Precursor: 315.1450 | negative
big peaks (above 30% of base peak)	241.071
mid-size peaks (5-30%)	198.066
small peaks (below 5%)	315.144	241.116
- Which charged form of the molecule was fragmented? [M-H]-
- Formula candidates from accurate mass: C13H26F2O4S (+0.9 ppm), C9H25FN6OS2 (+2.4 ppm), C16H20N4O3 (-4.0 ppm); 21 CHNOPSFCl formulas within 5 ppm
- Elemental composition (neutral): C16H20N4O3
- Report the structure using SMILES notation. c1cc2c(cc1C#N)NC(C)C(NC(=O)OC(C)(C)C)C(=O)N2
- Instrument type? Orbitrap ID-X
- Collision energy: NCE 15
